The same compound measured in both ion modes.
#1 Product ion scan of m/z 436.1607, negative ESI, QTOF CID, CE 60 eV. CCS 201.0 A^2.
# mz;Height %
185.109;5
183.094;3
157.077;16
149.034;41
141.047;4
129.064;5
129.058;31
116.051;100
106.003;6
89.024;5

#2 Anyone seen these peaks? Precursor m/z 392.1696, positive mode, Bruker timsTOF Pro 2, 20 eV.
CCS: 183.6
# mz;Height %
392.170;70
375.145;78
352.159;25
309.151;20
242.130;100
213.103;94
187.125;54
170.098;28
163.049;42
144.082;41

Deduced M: 391.1625 from 436.1607 as [M+HCOO]-; 391.1623 from 392.1696 as [M+H]+.
Molecular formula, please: C19H20F3N5O. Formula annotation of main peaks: from the [M+HCOO]- precursor, 157.077 C10H9N2-, 149.034 C5H4F3N2-, 116.051 C8H6N-. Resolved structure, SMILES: Cn1cc(CNC(=O)N2CCCn3c(cc4ccccc43)C2)c(C(F)(F)F)n1.
